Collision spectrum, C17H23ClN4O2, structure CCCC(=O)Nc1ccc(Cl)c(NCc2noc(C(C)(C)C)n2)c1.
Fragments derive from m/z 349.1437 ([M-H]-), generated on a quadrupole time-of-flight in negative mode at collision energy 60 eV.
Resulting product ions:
+++ >30%:
117.045 [C7H5N2-] 125.072 [C6H9N2O-] 153.023 [C7H6ClN2-]
++ 5-30%:
223.065 [C11H12ClN2O-]
+ <5%:
110.048 154.005 [C7H5ClNO-] 157.041 [C9H5N2O-] 158.059 [C10H8NO-] 160.076 [C10H10NO-] 185.047 [C9H5N4O-]
CCS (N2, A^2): 186.2
